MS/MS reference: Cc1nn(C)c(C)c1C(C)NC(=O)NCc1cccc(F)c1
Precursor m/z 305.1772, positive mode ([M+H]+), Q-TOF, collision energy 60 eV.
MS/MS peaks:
m/e,I(rel)
70.0291,16
80.0499,25
81.0575,21
94.0654,10
96.0811,7
107.0604,8
109.0455,10
109.0766,10
111.0921,68
121.0764,22
122.0844,26
137.1078,100
CCS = 167.6
